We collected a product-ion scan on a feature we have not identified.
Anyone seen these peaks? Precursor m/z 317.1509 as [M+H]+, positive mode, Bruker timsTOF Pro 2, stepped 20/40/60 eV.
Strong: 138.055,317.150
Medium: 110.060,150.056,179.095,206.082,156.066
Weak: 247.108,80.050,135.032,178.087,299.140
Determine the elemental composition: C17H20N2O4. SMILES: c1(OC)ccc2c(c1)N(C(=O)c1coc(CCC)n1)CC(C)O2.
